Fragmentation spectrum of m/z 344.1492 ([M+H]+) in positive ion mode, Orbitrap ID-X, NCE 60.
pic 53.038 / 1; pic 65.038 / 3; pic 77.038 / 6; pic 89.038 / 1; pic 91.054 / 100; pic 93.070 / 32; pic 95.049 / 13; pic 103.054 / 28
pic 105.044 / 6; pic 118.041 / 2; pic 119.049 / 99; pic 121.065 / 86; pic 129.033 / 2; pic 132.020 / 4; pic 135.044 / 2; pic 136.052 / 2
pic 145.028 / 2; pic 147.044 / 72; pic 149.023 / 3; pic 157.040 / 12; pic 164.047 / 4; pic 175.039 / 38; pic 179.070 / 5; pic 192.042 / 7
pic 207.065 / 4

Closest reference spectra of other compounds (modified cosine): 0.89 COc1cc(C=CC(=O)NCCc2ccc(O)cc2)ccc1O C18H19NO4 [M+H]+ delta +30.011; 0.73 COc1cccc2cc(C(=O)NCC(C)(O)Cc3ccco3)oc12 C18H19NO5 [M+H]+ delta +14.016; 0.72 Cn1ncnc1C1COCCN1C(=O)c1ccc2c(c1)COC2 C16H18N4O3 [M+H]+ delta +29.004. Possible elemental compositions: C19H21NO5 (-0.1 ppm), C17H23F2NO2S (+0.5 ppm), C10H23F2N7S2 (-1.5 ppm), C13H27Cl2N3O3 (-3.0 ppm); 27 CHNOPSFCl formulas within 5 ppm. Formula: C19H21NO5. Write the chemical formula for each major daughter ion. 175.039 C10H7O3+, 147.044 C9H7O2+, 121.065 C8H9O+, 119.049 C8H7O+, 103.054 C8H7+, 95.049 C6H7O+, 93.070 C7H9+, 91.054 C7H7+. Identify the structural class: Phenylpropanoids and polyketides / Cinnamic acids and derivatives. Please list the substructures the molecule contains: amide; phenol; methoxy; benzene ring. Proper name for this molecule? N-Trans-Sinapoyltyramine. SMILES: COc1cc(C=CC(=O)NCCc2ccc(O)cc2)cc(OC)c1O. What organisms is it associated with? Raphanus sativus, Lindera glauca.
